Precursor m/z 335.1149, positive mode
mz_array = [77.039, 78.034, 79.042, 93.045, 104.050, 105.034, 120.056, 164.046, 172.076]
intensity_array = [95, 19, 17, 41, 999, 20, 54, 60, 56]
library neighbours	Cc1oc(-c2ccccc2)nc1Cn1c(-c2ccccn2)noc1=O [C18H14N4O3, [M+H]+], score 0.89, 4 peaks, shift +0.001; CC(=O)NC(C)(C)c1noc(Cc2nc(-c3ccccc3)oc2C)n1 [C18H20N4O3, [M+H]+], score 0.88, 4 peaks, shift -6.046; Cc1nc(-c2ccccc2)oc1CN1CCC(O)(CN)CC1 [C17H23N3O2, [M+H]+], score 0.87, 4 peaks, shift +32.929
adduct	[M+H]+
neutral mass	334.1066
candidate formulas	C13H23ClF3O2P (0.0 ppm), C12H20Cl2N6O (+0.2 ppm), C18H14N4O3 (+3.1 ppm), C12H16F2N4O5 (-3.7 ppm), C10H21F2N2O6P (-8.7 ppm); 79 CHNOPSFCl formulas within 10 ppm
formula	C18H14N4O3
fragments	172.076 C11H10NO+, 164.046 C7H6N3O2+, 120.056 C6H6N3+, 77.039 C6H5+
diagnostic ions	77.039 = phenyl
smiles	Cc1oc(-c2ccccc2)nc1Cn1c(-c2cccnc2)noc1=O
instrument	Bruker timsTOF Pro 2
collision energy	60 eV
ccs	177.3
